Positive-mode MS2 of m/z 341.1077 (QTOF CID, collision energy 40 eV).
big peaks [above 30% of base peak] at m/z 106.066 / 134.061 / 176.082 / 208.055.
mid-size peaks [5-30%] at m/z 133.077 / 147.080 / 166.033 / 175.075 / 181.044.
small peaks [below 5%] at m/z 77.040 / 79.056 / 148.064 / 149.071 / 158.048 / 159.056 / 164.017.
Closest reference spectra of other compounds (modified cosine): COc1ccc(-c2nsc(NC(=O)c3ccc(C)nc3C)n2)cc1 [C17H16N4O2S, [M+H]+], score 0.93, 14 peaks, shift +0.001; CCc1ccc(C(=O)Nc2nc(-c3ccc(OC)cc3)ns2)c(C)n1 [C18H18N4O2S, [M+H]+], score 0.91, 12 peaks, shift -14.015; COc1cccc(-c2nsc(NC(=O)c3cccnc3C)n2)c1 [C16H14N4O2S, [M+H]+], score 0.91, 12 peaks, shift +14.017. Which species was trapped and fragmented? [M+H]+. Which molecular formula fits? C17H16N4O2S. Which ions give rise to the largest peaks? 208.055 C9H10N3OS+; 134.061 C8H8NO+; 133.077 C8H9N2+; 106.066 C7H8N+; 79.056 C6H7+. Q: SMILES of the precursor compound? COc1cccc(-c2nsc(NC(=O)c3ccc(C)nc3C)n2)c1.
